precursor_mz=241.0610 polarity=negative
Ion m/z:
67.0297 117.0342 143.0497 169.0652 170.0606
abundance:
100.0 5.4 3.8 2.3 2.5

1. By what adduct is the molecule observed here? [M-H]-
2. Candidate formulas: C8H11ClN6O (0.0 ppm), C9H14F3O2P (-0.3 ppm), C11H12F2N2S (-2.7 ppm), C13H10N2O3 (-3.6 ppm), C6H15FN4OS2 (+4.7 ppm); 11 CHNOPSFCl formulas within 5 ppm
3. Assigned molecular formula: C13H10N2O3
4. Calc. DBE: 10
5. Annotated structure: O=C(O)c1oc2ccccc2c1Cn1cccn1
6. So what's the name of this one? 3-(1H-pyrazol-1-ylmethyl)-1-benzofuran-2-carboxylic acid
7. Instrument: Orbitrap ID-X
8. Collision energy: 60% (normalized)
